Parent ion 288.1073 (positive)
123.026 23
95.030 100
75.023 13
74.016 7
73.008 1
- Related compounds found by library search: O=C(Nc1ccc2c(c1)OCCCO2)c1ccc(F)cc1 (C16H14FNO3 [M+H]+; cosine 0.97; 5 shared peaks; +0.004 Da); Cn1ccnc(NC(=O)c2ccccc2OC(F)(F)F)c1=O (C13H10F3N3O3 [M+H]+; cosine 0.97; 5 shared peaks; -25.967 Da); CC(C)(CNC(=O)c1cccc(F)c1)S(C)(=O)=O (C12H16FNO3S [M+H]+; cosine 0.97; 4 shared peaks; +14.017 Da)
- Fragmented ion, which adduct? [M+H]+
- What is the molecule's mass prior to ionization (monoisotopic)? 287.0991
- Proposed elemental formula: C13H18FNO3S
- Identify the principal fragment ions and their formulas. 95.030 C6H4F+, 75.023 C6H3+
- What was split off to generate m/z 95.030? C7H15NO3S
- Structure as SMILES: CCS(=O)(=O)CC(C)N(C)C(=O)c1cccc(F)c1
- Instrument: Bruker timsTOF Pro 2
- Which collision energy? 60 eV
- Collision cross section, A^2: 158.1
